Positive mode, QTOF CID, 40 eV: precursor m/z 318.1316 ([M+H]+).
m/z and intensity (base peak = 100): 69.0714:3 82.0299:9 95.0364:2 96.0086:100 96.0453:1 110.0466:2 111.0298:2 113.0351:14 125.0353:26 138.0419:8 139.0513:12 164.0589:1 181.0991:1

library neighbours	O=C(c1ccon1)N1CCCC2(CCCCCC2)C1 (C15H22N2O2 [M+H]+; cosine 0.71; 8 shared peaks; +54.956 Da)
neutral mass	317.1236
formula	C13H15N7O3
fragments	139.0513 C6H7N2O2+, 138.0419 C4H4N5O+, 125.0353 C5H5N2O2+, 113.0351 C4H5N2O2+, 96.0086 C4H2NO2+
smiles	CC(C)CC(NC(=O)c1ccon1)c1nc(-c2nnc[nH]2)no1
